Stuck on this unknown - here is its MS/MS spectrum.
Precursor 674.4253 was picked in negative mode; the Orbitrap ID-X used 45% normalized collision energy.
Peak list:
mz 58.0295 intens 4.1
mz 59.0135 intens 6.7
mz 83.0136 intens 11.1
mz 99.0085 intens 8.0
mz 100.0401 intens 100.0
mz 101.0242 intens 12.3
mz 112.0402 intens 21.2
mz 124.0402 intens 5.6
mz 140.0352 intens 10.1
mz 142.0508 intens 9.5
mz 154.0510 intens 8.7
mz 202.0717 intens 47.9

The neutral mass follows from [M-H]- as 674.4253 + 1.0073 = 675.4326 Da.
Of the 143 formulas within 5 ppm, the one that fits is C38H61NO9 (-3.0 ppm, RDBE 9).
Fragment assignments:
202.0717 C8H12NO5-, loss of C30H48O4
154.0510 C7H8NO3-, loss of C31H52O6
142.0508 C6H8NO3-, loss of C32H52O6
140.0352 C6H6NO3-, loss of C32H54O6
112.0402 C5H6NO2-, loss of C33H54O7
101.0242 C4H5O3-, loss of C34H55NO6
100.0401 C4H6NO2-, loss of C34H54O7
99.0085 C4H3O3-, loss of C34H57NO6
83.0136 C4H3O2-, loss of C34H57NO7
Biosynthetic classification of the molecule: Terpenoids; Triterpenoids; Oleanane triterpenoids
Taxa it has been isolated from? Tetrapleura tetraptera
We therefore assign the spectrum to CC(=O)NC1C(OC2CCC3(C)C(CCC4(C)C3CC=C3C5CC(C)(C)CCC5(C(=O)O)C(O)CC34C)C2(C)C)OC(CO)C(O)C1O, a compound of formula C38H61NO9.
